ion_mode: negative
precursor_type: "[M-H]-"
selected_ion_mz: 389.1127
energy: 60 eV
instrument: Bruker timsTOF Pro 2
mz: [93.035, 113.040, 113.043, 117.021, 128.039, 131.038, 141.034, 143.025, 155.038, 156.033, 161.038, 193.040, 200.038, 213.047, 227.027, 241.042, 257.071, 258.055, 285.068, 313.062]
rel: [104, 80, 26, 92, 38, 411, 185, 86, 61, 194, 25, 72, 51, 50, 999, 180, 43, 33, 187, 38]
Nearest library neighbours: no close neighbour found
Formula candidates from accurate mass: C12H20Cl2N10O (+0.3 ppm), C20H17F3N2O3 (+2.2 ppm), C25H23ClS (-2.4 ppm), C21H24FO2PS (-4.8 ppm), C20H23O6P (-8.3 ppm); 153 CHNOPSFCl formulas within 10 ppm
Predicted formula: C20H17F3N2O3
Can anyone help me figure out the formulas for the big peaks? 156.033 C9H4N2O-; 141.034 C10H5O-; 131.038 C8H5NO-
Compute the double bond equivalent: 12
Structure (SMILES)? COc1cc(CNC(=O)C2Cc3ccccc3OC2C(F)(F)F)ccc1C#N
What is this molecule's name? rac-(2R,3R)-N-[(4-cyano-3-methoxyphenyl)methyl]-2-(trifluoromethyl)-3,4-dihydro-2H-1-benzopyran-3-carboxamide
